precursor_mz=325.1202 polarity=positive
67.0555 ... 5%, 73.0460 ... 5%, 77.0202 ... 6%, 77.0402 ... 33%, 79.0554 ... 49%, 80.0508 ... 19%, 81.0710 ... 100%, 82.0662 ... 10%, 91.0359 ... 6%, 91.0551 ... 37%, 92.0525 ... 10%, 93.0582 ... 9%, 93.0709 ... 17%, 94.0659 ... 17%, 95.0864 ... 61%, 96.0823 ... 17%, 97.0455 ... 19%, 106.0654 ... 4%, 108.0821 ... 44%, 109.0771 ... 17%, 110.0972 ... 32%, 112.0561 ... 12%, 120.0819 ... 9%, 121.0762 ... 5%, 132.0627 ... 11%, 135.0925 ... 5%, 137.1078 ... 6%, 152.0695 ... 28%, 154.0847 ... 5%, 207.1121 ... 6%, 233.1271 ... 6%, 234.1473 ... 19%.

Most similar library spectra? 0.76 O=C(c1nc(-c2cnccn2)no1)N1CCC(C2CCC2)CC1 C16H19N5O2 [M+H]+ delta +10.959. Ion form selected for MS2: [M+H]+. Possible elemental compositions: C16H13FN6O (-1.7 ppm), C18H16F4O (-2.5 ppm), C13H19F3N2O2S (+3.1 ppm), C14H22ClFO5 (-3.3 ppm), C11H16N8O2S (+3.8 ppm); 59 CHNOPSFCl formulas within 10 ppm. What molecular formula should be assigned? C13H19F3N2O2S. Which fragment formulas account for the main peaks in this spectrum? 132.0627 C6H8F2N+; 112.0561 C6H7FN+; 110.0972 C7H12N+; 96.0823 C6H10N+; 92.0525 C3H10NS+; 91.0359 C4H5F2+; 82.0662 C5H8N+; 81.0710 C6H9+. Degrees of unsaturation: 4. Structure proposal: CC1(CC(F)(F)F)CN(S(=O)(=O)CC2(C#N)CCCC2)C1. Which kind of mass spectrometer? Bruker timsTOF Pro 2. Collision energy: 60 eV. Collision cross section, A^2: 167.8.
